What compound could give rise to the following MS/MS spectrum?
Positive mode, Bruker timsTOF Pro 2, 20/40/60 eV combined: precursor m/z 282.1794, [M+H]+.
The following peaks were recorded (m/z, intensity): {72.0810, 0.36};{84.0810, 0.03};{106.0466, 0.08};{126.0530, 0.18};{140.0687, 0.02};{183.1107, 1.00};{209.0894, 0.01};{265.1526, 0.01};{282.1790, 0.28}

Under [M+H]+, neutral M equals 282.1794 - 1.0073 = 281.1721 Da.
Got 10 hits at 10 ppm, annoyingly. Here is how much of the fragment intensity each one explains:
C14H26ClF2N -0.2 ppm, 29%
C12H22F3N3O +2.2 ppm, 99%
C10H19N9O +3.1 ppm, 95%
C15H21F2N3 +6.3 ppm, 29%
m/z 106.0466 fits C4H6F2N+ from C12H22F3N3O but has no sub-formula in C10H19N9O.
We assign C12H22F3N3O, which fits the MS/MS peaks best (+2.2 ppm; RDBE = 2).
Fragment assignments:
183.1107 C7H14F3N2+, loss of C5H9NO
126.0530 C4H7F3N+, loss of C8H16N2O
106.0466 C4H6F2N+, loss of C8H17FN2O
84.0810 C5H10N+, loss of C7H13F3N2O
72.0810 C4H10N+, loss of C8H13F3N2O
Each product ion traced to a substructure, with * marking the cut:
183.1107 *N1CCN(CC(F)(F)F)C(C)C1
72.0810 *C(N)CCC
Correct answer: CCCC(N)C(=O)N1CCN(CC(F)(F)F)C(C)C1 with formula C12H22F3N3O
